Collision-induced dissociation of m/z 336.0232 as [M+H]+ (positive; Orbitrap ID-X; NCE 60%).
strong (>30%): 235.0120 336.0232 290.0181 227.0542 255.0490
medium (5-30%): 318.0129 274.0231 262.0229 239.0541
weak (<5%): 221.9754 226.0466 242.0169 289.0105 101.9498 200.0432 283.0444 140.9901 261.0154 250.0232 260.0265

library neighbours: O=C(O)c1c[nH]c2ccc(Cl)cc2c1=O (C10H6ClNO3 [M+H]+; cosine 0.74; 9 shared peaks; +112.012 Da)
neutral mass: 335.0161
candidate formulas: C16H8ClF2NO3 (-0.5 ppm), C8H12ClF2N3O5S (+1.5 ppm), C17H3F6N (-3.1 ppm), C11H11ClF5NOS (-3.2 ppm), C19H10ClNOS (-3.7 ppm); 50 CHNOPSFCl formulas within 5 ppm
formula: C16H8ClF2NO3
smiles: Fc1ccc(-n2cc(C(=O)O)c(=O)c3cc(F)c(Cl)cc32)cc1
